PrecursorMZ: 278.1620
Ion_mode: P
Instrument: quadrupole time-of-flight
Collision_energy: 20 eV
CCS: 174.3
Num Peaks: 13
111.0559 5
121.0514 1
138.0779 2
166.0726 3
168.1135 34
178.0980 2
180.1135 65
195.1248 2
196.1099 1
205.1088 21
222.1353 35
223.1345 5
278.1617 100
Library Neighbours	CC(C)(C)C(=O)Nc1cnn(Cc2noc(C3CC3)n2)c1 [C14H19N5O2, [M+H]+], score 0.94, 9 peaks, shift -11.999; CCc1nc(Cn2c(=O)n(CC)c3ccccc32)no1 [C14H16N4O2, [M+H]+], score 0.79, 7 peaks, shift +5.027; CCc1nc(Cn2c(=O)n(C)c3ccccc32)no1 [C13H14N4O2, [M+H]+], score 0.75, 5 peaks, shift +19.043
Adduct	[M+H]+
Candidate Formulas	C11H24N3O3P (-2.9 ppm), C13H19N5O2 (+3.1 ppm), C12H24ClN3O2 (-3.5 ppm); 9 CHNOPSFCl formulas within 10 ppm
Formula	C13H19N5O2
Fragments	222.1353 C10H16N5O+; 180.1135 C9H14N3O+; 168.1135 C8H14N3O+; 111.0559 C5H7N2O+
Rdbe	7
Smiles	CCc1nc(Cn2cc(NC(=O)C(C)(C)C)cn2)no1
